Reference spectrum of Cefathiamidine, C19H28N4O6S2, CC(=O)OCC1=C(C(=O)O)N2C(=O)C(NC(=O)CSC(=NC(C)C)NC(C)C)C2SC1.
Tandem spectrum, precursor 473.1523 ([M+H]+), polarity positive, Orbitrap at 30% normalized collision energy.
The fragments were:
275.1124 | 17; 242.1324 | 13; 201.1058 | 100; 161.1107 | 29; 160.1030 | 8; 159.0951 | 16; 159.0587 | 31; 156.0113 | 37; 127.1229 | 23; 85.0759 | 34; 58.0651 | 12; 43.0291 | 9
